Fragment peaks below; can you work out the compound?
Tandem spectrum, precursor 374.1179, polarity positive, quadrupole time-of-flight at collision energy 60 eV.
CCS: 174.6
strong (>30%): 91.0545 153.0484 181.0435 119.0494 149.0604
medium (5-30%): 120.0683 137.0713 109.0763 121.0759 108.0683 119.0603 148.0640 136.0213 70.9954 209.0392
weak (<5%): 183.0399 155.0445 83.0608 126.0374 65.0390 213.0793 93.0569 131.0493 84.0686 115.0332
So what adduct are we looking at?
[M+H]+
Monoisotopic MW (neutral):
373.1096
What's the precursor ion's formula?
C18H20N3O4S+
Formula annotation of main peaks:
181.0435 C8H9N2OS+; 153.0484 C7H9N2S+; 149.0604 C9H9O2+; 136.0213 C7H6NS+; 119.0494 C8H7O+; 91.0545 C7H7+; 65.0390 C5H5+
Fragment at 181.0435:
C8H9N2OS+
Loss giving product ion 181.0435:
C10H11NO3
Notable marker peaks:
91.0545 = benzyl/tropylium
MolecularFormula:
C18H19N3O4S
In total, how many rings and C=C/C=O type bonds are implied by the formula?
11
Substructure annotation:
amide; lactam; benzene ring; thiazole
Candidate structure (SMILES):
O=C(Cc1csc(N2CCCC2=O)n1)NCCc1ccc2c(c1)OCO2
